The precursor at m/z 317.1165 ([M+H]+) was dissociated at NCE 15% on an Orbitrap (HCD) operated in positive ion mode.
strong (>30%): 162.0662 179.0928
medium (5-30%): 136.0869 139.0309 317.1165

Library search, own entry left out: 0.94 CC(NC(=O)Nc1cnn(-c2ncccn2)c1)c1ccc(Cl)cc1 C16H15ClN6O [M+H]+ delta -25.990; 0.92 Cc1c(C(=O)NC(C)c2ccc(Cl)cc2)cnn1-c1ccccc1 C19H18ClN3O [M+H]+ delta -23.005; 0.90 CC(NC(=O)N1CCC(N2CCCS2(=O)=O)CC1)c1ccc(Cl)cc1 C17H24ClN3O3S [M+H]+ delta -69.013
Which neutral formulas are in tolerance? C16H17ClN4O (+0.4 ppm), C13H26ClFOS2 (-1.7 ppm), C12H18FN4O3P (-2.6 ppm), C10H21FN2O6S (-3.8 ppm), C14H16N6OS (-4.4 ppm); 28 CHNOPSFCl formulas within 5 ppm
Give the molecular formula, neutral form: C16H17ClN4O
What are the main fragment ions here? 179.0928 C8H11N4O+; 162.0662 C8H8N3O+; 139.0309 C8H8Cl+
Q: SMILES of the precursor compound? CC(NC(=O)N1CCc2nccnc2C1)c1cccc(Cl)c1
What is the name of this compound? N-[(1R)-1-(3-chlorophenyl)ethyl]-5H,6H,7H,8H-pyrido[3,4-b]pyrazine-6-carboxamide
